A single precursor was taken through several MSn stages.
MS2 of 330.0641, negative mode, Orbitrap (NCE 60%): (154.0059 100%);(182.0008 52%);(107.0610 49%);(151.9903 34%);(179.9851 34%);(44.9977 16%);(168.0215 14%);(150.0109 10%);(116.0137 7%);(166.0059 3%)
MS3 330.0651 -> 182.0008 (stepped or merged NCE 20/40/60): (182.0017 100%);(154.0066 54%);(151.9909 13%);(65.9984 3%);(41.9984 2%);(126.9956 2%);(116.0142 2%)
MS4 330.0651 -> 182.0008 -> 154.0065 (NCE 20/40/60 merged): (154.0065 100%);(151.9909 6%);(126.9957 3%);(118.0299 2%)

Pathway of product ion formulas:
C16H13ClN3O3- -(C8H8N2O)-> C8H5ClNO2- -(CO)-> C7H5ClNO-
{"adduct": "[M-H]-", "formula": "C16H14ClN3O3", "smiles": "Cc1ccncc1NC(=O)CN1C(=O)COc2ccc(Cl)cc21", "name": "2-(6-chloro-3-oxo-2,3-dihydro-4H-1,4-benzoxazin-4-yl)-N-(4-methylpyridin-3-yl)acetamide"}
